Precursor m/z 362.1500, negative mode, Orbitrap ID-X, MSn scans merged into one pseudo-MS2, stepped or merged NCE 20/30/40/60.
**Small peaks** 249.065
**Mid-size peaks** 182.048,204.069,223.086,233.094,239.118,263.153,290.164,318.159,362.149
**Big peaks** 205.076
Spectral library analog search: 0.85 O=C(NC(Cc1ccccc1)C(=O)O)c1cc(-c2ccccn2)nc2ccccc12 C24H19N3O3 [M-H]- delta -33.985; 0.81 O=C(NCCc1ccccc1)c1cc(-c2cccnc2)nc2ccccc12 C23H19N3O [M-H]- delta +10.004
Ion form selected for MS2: [M-H]-
Candidate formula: C21H21N3O3
Major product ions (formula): 318.159 C20H20N3O-, 239.118 C15H15N2O-, 223.086 C14H11N2O-, 205.076 C14H9N2-, 182.048 C11H6N2O-
Which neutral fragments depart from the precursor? CO2 (carbon dioxide) to 318.159
Ontology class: Carboxylic acids and derivatives / Amino acids, peptides, and analogues
Top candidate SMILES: C(C)(C)CC(NC(=O)c1cc(-c2ccccn2)nc2ccccc12)C(=O)O
